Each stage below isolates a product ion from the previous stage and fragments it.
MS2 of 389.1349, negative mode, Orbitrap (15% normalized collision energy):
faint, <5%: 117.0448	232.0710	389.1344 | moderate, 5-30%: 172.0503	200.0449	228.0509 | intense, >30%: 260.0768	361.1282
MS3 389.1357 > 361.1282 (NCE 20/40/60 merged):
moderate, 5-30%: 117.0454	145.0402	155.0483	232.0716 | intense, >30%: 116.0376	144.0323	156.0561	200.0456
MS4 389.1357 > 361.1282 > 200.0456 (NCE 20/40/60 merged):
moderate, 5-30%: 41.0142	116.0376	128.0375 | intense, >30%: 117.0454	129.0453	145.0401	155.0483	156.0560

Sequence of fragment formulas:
C20H17N6O3- -(N2)-> C20H17N4O3-
Q: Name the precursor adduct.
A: [M-H]-
Q: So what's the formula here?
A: C20H18N6O3
Q: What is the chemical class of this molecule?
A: Benzene and substituted derivatives
Q: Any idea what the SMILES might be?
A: COC(=O)C(Cc1c[nH]c2ccccc12)NC(=O)c1ccc(-n2cnnn2)cc1
